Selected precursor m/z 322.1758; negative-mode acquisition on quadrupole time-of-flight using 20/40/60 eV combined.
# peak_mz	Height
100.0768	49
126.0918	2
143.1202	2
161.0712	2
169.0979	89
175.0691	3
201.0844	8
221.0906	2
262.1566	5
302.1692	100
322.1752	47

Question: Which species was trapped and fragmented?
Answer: [M-H]-
Question: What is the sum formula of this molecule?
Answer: C14H24F3N3O2
Question: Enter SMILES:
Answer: CC(C)NC(=O)CC(C)NC(=O)N1CCCC(C(F)(F)F)C1
